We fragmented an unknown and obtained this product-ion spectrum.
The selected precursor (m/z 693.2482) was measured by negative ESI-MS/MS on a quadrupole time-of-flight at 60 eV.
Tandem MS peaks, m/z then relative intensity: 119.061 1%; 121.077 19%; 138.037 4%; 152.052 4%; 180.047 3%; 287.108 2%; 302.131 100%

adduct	[2M-H]-
formula	C17H18FN3O4
smiles	COc1ccc(C(NC(=O)c2n[nH]c3c2CCCC3)C(=O)O)cc1F
name	2-(3-fluoro-4-methoxyphenyl)-2-[(4,5,6,7-tetrahydro-1H-indazol-3-yl)formamido]acetic acid
